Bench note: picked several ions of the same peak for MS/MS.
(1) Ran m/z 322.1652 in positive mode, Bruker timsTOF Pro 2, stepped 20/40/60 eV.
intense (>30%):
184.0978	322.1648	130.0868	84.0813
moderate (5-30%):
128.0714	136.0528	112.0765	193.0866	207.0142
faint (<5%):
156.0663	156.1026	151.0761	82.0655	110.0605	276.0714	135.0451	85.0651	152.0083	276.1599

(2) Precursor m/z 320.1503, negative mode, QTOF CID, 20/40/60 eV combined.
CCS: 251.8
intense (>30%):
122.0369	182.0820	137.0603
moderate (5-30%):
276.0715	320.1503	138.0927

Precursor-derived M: 321.1579 from 322.1652 as [M+H]+; 321.1576 from 320.1503 as [M-H]-.
{"formula": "C17H23NO5", "fragments": "from the [M-H]- precursor, 182.0820 C9H12NO3-, 138.0927 C8H12NO-, 137.0603 C8H9O2-, 122.0369 C7H6O2-", "smiles": "COc1cc(C)ccc1OCCC(=O)N1CCC(C)(C(=O)O)C1"}
